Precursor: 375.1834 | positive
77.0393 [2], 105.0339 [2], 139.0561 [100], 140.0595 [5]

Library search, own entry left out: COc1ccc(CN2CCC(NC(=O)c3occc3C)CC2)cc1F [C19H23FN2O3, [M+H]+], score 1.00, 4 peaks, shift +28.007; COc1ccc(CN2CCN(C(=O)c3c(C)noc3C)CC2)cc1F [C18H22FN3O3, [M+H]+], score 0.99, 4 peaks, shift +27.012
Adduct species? [M+H]+
Neutral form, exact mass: 374.1754
Formulas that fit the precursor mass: C11H25ClF2N8O2 (+1.1 ppm), C19H23FN4O3 (+1.9 ppm), C15H31FO7S (-3.6 ppm); 79 CHNOPSFCl formulas within 10 ppm
Which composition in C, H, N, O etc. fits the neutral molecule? C19H23FN4O3
Elemental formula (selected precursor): C19H24FN4O3+
RDBE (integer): 10
Structural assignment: COc1ccc(CN2CCN(C(=O)c3nc(C)c(C)[nH]c3=O)CC2)cc1F
MS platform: Bruker timsTOF Pro 2
Which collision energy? 40 eV
CCS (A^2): 190.8
